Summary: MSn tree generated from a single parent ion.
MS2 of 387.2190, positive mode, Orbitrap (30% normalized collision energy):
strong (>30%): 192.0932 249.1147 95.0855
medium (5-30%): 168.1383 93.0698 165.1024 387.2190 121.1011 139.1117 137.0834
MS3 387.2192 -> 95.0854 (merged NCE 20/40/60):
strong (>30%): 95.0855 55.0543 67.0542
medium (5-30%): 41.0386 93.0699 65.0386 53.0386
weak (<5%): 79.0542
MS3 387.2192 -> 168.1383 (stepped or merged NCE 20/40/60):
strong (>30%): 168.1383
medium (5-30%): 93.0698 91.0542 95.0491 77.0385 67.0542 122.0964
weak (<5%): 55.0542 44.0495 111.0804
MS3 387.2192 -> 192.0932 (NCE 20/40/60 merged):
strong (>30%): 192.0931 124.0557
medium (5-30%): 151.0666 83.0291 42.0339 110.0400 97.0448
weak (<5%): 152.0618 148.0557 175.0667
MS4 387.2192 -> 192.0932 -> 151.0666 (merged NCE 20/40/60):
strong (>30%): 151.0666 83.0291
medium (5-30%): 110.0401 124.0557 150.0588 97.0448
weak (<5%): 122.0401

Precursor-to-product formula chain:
C21H28FN4O2+ -(C14H17FN4O2)-> C7H11+
C21H28FN4O2+ -(C11H10FN3O)-> C10H18NO+
C21H28FN4O2+ -(C11H17NO2)-> C10H11FN3+ -(C2H3N)-> C8H8FN2+
ADDUCT: [M+H]+
FORMULA: C21H27FN4O2
SMILES: C1COCCC12CCCC2NCC(=O)Nc1cc(C)nn1-c1ccc(F)cc1
